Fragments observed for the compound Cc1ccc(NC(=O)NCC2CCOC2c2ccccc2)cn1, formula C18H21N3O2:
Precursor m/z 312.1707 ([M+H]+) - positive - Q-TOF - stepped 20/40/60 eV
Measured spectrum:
> 30 %: 135.056 [C7H7N2O+]. 5–30 %: 109.077 [C6H9N2+]; 164.082 [C8H10N3O+]; 312.172 [C18H22N3O2+]. ≤ 5 %: 92.050 [C6H6N+]; 119.025 [C6H3N2O+].
